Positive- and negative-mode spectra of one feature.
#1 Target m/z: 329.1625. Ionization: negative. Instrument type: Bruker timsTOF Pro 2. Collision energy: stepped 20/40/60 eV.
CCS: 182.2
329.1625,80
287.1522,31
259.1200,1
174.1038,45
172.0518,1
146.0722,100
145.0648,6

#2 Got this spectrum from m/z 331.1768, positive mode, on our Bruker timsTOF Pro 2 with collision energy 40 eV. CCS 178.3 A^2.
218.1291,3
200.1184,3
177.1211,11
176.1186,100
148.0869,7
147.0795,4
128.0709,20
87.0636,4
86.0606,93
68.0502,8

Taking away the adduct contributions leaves 330.1698 from 329.1625 as [M-H]-; 330.1695 from 331.1768 as [M+H]+.
formula: C17H22N4O3
fragments: from the [M+H]+ precursor, 176.1186 C10H14N3+; 148.0869 C8H10N3+; 128.0709 C6H10NO2+; 86.0606 C4H8NO+; 68.0502 C4H6N+
name: (2R,4R)-1-acetyl-N-(1-ethyl-5-methyl-1H-1,3-benzodiazol-2-yl)-4-hydroxypyrrolidine-2-carboxamide
smiles: CCn1c(NC(=O)C2CC(O)CN2C(C)=O)nc2cc(C)ccc21
